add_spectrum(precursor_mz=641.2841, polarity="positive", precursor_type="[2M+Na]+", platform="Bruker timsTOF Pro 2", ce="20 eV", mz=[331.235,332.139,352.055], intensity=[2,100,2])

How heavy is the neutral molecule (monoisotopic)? 309.1477
Chemical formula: C18H19N3O2
